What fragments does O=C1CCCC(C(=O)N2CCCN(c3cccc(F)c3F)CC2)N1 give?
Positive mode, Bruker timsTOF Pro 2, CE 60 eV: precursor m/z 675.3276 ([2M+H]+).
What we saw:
ABUNDANT (30-100%): 98.0600 [C5H8NO+]	213.1201 [C11H15F2N2+]	338.1678 [C17H22F2N3O2+]
LESS ABUNDANT (5-30%): 209.1290 [C11H17N2O2+]
LOW ABUNDANCE (0-5%): 170.0772 [C9H10F2N+]	183.1132 [C9H15N2O2+]
Collision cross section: 240.9
